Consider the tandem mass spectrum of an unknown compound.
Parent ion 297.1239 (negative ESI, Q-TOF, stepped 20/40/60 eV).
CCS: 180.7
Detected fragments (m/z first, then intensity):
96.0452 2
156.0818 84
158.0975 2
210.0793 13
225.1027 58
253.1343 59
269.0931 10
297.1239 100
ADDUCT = [M-H]-
NEUTRAL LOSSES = CO2 (carbon dioxide) to 253.1343
FORMULA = C17H18N2O3
GROUPS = carboxylic acid; amide; benzene ring; pyridine
SMILES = Cc1ccc2cc(C(=O)NC3(C(=O)O)CCC3)c(C)nc2c1
